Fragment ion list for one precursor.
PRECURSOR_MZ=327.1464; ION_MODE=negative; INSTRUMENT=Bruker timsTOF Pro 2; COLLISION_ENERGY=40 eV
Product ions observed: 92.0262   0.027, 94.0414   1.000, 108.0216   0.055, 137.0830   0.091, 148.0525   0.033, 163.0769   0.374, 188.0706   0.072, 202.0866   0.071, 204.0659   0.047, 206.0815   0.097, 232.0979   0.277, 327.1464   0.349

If [M-H]- is correct, the neutral compound is 327.1464 + 1.0073 = 328.1537 Da.
44 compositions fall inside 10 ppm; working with C17H20N4O3 (+0.4 ppm; RDBE 10).
Annotated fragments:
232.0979 C13H14NO3-, loss of C4H5N3
206.0815 C11H12NO3-, loss of C6H7N3
163.0769 C10H11O2-, loss of C7H8N4O
137.0830 C6H9N4-, loss of C11H10O3
94.0414 C4H4N3-, loss of C13H15NO3
The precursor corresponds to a C17H20N4O3 species with structure CC1(C)Cc2ccc(C(=O)NCCNc3ncccn3)c(O)c2O1.
